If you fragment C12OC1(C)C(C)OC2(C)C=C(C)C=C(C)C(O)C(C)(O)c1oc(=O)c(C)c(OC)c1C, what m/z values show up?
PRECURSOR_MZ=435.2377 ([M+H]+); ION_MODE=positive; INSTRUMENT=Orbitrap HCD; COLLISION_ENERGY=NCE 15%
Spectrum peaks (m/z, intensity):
tall | 197.0812 [C10H13O4+], 127.0754 [C7H11O2+]
medium | 203.1434 [C14H19O+], 291.1599 [C17H23O4+], 435.2385 [C24H35O7+], 95.0856 [C7H11+], 111.0806 [C7H11O+], 121.1013 [C9H13+], 149.0963 [C10H13O+], 221.1542 [C14H21O2+], 133.1013 [C10H13+]
short | 151.1120 [C10H15O+], 155.0704 [C8H11O3+], 177.1277 [C12H17O+], 189.1278 [C13H17O+], 85.0648 [C5H9O+], 357.2065 [C22H29O4+], 211.0971 [C11H15O4+], 185.1329 [C14H17+], 249.1491 [C15H21O3+]
